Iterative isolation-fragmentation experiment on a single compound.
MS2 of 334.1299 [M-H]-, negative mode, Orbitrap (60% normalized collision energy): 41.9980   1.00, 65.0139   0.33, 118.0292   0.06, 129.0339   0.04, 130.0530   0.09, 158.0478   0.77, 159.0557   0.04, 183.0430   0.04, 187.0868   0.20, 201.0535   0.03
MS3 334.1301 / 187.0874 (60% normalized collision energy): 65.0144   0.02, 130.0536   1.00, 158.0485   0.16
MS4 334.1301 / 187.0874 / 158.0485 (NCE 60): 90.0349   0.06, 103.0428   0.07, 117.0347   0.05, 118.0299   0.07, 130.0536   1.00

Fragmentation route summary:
C18H16N5O2-, minus C7H5N3O gives C11H11N2O-, minus C2H5 gives C9H6N2O-
State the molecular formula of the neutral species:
C18H17N5O2
Propose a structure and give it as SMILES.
CCOc1cccc(-c2cc(C(=O)NN=Cc3cccnc3)[nH]n2)c1
